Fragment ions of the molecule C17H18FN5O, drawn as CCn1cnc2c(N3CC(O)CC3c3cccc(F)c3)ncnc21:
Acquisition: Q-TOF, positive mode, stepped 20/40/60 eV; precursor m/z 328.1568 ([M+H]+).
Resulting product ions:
m/z,intensité,attribution
119.036,4,
136.063,7,
146.057,8,
147.062,6,C10H8F+
148.068,6,C10H9F+
149.076,7,C10H10F+
161.047,14,C7H5N4O+
164.094,5,
172.063,5,
178.073,8,C7H8N5O+
189.078,6,C9H9N4O+
201.102,9,
206.105,38,C9H12N5O+
310.147,7,C17H17FN5+
328.159,100,C17H19FN5O+
CCS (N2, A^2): 174.2
